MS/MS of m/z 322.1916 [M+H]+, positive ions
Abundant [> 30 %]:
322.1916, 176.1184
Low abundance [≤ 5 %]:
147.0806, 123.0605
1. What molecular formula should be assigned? C20H23N3O
2. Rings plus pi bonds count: 11
3. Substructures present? phenol, benzene ring, imidazole
4. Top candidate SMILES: C=CCc1cccc(CNc2nc3ccccc3n2CCC)c1O
5. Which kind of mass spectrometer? Orbitrap ID-X
6. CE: 20% (normalized)
